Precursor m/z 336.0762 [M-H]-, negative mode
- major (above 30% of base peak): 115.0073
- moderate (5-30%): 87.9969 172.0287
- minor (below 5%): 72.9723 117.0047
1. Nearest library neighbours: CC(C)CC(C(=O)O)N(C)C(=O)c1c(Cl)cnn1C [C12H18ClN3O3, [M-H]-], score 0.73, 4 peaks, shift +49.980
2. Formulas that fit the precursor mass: C15H16ClN3O4 (+1.6 ppm), C12H18F2N3O2PS (+2.8 ppm), C8H12F5N5O4 (+7.5 ppm), C9H21Cl2N3O6 (+8.1 ppm), C18H12FN3O3 (-8.3 ppm); 84 CHNOPSFCl formulas within 10 ppm
3. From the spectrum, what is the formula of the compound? C15H16ClN3O4
4. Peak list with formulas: 172.0287 C6H7ClN3O-, 115.0073 C4H4ClN2-
5. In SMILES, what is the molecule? CN(Cc1ccc(OCC(=O)O)cc1)C(=O)c1c(Cl)cnn1C
6. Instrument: Bruker timsTOF Pro 2
7. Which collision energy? 40 eV
8. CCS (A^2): 179.2
